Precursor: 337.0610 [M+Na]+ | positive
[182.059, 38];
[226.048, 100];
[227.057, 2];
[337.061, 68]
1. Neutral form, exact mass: 314.0725
2. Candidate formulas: C16H14N2O3S (-2.3 ppm), C8H13ClF2N6O3 (+3.8 ppm), C11H17F2O6P (-4.1 ppm); 68 CHNOPSFCl formulas within 10 ppm
3. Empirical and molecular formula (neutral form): C16H14N2O3S
4. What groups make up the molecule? ester, benzene ring, thiazole
5. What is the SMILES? c1(-c2ccccc2)oc(C)nc1C(=O)OC(C)c1nccs1
6. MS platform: Bruker timsTOF Pro 2
7. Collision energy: 20 eV
8. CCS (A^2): 253.1
